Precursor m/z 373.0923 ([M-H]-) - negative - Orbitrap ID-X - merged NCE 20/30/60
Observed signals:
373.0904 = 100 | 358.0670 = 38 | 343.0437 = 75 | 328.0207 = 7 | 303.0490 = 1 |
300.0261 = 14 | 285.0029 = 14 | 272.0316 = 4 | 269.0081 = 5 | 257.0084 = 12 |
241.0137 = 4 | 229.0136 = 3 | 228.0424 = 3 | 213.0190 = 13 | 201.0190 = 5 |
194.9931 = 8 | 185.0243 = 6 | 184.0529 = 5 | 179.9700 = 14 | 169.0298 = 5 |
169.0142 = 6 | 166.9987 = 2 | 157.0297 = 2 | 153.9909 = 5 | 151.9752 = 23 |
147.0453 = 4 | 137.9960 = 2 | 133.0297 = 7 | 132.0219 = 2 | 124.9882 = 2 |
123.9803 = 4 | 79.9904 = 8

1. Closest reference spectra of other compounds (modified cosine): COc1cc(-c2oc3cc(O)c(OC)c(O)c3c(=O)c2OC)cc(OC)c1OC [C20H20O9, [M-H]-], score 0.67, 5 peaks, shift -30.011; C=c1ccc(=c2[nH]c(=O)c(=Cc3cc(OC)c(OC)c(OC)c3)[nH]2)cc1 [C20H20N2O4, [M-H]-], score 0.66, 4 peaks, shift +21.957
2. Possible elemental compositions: C13H11FN10O3 (-1.0 ppm), C19H18O8 (-1.6 ppm), C16H18N6OS2 (+3.3 ppm), C9H20Cl2F4N6O (-4.3 ppm), C12H24ClFN4O2S2 (-4.7 ppm); 76 CHNOPSFCl formulas within 5 ppm
3. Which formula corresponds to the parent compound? C19H18O8
4. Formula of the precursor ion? C19H17O8-
5. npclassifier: Shikimates and Phenylpropanoids > Flavonoids
6. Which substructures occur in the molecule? phenol, methoxy, benzene ring
7. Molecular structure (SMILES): c1(OC)c(OC)c(OC)c(O)c2c(=O)cc(-c3c(O)cccc3OC)oc12
8. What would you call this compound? Skullcapflavone II
9. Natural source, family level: Lamiaceae
